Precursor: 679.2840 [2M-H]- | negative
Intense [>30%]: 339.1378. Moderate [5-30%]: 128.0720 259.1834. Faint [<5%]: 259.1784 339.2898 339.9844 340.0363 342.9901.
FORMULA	C16H24N2O4S
RDBE	6
SMILES	CCCC(NS(=O)(=O)N1CCC(C(=O)O)CC1)c1ccccc1
INSTRUMENT	Bruker timsTOF Pro 2
COLLISION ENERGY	stepped 20/40/60 eV
CCS	256.8
